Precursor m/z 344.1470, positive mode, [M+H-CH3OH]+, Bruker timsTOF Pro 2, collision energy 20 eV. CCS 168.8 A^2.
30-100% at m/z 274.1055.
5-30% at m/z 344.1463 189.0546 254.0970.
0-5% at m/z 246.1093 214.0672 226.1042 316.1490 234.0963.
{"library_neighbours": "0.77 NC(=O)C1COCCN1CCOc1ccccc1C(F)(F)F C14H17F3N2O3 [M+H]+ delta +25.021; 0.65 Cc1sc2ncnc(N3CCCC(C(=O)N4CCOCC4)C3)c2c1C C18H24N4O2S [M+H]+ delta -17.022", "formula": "C18H24F3NO4", "name": "methyl 2,2,3-trimethyl-3-{2-[2-(trifluoromethyl)phenoxy]propanamido}butanoate", "smiles": "COC(=O)C(C)(C)C(C)(C)NC(=O)C(C)Oc1ccccc1C(F)(F)F"}
